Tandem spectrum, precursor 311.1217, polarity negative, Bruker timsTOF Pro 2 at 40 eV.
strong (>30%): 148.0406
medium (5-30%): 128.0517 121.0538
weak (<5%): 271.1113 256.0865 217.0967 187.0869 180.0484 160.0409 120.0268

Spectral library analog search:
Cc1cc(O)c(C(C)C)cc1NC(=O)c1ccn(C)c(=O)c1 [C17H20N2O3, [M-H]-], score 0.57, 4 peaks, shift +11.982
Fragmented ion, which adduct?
[M-H]-
Candidate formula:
C15H18F2N2O3
Fragment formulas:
148.0406 C8H6NO2-; 128.0517 C6H7FNO-; 121.0538 C7H7NO-
Index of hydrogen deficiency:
7
Functional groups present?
amide, methoxy, benzene ring, pyrrolidine
Identify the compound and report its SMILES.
COc1ccc(C)cc1NC(=O)C1CCCN1C(=O)C(F)F
